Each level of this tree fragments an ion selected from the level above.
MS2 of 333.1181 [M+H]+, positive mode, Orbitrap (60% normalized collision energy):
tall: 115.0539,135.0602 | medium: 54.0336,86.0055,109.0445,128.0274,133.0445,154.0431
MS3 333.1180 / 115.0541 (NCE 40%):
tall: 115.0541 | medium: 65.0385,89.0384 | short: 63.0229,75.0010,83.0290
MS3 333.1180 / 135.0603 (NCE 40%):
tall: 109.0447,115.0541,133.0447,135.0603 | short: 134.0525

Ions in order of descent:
C16H18FN4OS+, minus C7H11FN4OS gives C9H7+
C16H18FN4OS+, minus C7H10N4OS gives C9H8F+
Question: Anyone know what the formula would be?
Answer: C16H17FN4OS
Question: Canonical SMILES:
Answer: Cc1nnc(N2CC(NC(=O)C3(c4ccc(F)cc4)CC3)C2)s1
